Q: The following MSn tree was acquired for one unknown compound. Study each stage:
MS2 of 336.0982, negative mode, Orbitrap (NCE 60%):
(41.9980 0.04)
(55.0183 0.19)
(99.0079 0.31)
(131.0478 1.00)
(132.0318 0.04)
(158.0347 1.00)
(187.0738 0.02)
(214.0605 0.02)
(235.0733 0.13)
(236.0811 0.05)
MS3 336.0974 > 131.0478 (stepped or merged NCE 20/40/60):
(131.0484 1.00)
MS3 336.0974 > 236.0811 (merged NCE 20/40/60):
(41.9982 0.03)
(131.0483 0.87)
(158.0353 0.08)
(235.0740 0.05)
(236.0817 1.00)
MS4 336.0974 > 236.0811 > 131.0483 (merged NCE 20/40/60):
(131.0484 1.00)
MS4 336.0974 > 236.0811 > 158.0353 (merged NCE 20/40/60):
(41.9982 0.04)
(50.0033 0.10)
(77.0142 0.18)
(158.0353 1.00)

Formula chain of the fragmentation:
C18H14N3O4- -(C4H4O3)-> C14H10N3O- -(C7H5O)-> C7H5N3-
C18H14N3O4- -(C4H4O3)-> C14H10N3O- -(C6H6)-> C8H4N3O-
Q: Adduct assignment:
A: [M-H]-
Q: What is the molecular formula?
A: C18H15N3O4
Q: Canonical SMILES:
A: O=C(O)CCC(=O)Nc1ccc2c(cnn2C(=O)c2ccccc2)c1
